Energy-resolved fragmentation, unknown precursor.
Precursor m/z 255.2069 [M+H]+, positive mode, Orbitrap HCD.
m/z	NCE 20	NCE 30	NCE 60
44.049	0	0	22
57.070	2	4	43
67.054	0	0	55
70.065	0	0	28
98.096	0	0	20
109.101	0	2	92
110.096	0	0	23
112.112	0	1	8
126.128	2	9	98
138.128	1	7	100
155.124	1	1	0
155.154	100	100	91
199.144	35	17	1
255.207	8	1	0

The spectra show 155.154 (C9H19N2+) as the strongest signal at low energy, with 138.128 (C9H16N+) taking its place at high energy.
1. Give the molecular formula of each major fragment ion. 199.144 C10H19N2O2+; 155.154 C9H19N2+; 138.128 C9H16N+; 126.128 C8H16N+; 110.096 C7H12N+; 109.101 C8H13+; 98.096 C6H12N+; 70.065 C4H8N+
2. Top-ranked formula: C14H26N2O2
3. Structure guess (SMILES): CC(C)(C)OC(=O)N1CCCC2(CCNCC2)C1
